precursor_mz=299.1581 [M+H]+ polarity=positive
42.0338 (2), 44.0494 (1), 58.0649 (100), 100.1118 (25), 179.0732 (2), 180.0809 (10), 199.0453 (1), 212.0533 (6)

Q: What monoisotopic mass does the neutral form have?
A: 298.1504
Q: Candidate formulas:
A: C12H21F3N2O3 (+1.3 ppm), C18H22N2S (+1.5 ppm), C17H27ClS (-4.6 ppm); 13 CHNOPSFCl formulas within 5 ppm
Q: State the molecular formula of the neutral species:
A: C18H22N2S
Q: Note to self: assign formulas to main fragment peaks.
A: 180.0809 C13H10N+; 100.1118 C6H14N+; 58.0649 C3H8N+
Q: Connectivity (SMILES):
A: CC(CN(C)C)CN1c2ccccc2Sc2ccccc21
Q: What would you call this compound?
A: trimeprazine
Q: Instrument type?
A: Orbitrap ID-X
Q: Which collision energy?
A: NCE 60%
